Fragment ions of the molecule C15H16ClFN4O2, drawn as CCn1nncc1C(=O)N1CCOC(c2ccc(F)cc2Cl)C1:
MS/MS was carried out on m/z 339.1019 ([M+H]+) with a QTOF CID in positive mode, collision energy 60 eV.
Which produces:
HIGH [> 30 %] at m/z 70.0289 [C3H4NO+]	133.0451 [C9H6F+]	134.0524 [C9H7F+]	135.0503	143.0062 [C7H5ClF+]	148.0560 [C9H7FN+]	161.0631 [C10H8FN+]	180.0013 [C9H4ClFN+].
CCS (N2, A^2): 175.2
